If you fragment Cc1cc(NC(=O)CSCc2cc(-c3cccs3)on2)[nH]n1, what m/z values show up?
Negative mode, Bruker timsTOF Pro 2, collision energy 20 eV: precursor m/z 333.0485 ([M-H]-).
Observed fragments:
M/Z | Rel. Int. | Ion
:-: | :-: | :-:
138.067 | 100 | C6H8N3O-
96.057 | 38 | C4H6N3-
150.002 | 29 | C7H4NOS-
333.049 | 21 | C14H13N4O2S2-
170.039 | 16 | C6H8N3OS-
169.032 | 15 | 
210.005 | 9 | C9H8NOS2-
122.036 | 4 | C5H4N3O-
